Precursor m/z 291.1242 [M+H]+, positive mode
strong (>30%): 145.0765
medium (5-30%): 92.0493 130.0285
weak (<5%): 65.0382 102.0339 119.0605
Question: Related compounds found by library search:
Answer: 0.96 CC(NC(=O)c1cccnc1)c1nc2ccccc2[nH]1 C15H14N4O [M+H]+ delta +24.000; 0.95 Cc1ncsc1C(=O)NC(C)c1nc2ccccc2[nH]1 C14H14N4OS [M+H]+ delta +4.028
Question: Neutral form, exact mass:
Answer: 290.1168
Question: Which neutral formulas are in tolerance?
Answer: C17H14N4O (+0.6 ppm), C10H11FN10 (+5.9 ppm), C9H18F4N4S (-6.6 ppm); 32 CHNOPSFCl formulas within 10 ppm
Question: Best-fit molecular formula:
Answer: C17H14N4O
Question: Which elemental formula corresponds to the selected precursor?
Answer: C17H15N4O+
Question: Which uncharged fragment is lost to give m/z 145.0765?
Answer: C8H6N2O
Question: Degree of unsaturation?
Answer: 13
Question: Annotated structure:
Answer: C(C)(NC(=O)c1ccc(C#N)cc1)c1nc2ccccc2[nH]1
Question: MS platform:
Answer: Bruker timsTOF Pro 2
Question: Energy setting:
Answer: 40 eV
Question: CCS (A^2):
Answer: 175.7
